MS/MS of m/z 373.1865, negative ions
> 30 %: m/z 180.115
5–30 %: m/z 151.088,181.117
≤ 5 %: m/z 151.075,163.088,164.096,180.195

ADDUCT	[M-H]-
FORMULA	C17H25F3N4O2
FRAGMENTS	180.115 C9H14N3O-
RDBE	6
SMILES	CCc1n[nH]c(=O)c(CNC(=O)NC2CCC(C(F)(F)F)CC2)c1CC
INSTRUMENT	Bruker timsTOF Pro 2
COLLISION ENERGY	40 eV
CCS	188.2
